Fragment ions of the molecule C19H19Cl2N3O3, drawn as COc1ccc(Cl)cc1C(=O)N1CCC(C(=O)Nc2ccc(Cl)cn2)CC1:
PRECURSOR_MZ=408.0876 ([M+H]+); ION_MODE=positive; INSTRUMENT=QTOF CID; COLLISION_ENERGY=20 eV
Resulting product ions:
m/z	129.0218	169.0058	252.0792	280.0741	408.0890
RelativeIntensity	3	98	11	33	100
annotation	C5H6ClN2+	C8H6ClO2+	C13H15ClNO2+	C14H15ClNO3+	C19H20Cl2N3O3+
